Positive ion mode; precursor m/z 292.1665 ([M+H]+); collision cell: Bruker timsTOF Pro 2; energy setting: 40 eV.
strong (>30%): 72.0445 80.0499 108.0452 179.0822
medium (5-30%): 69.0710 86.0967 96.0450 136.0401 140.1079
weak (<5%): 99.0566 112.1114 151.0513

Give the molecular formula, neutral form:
C15H21N3O3
SMILES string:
C1(c2cc(C(=O)N3CCNC(=O)C3CC(C)C)on2)CC1
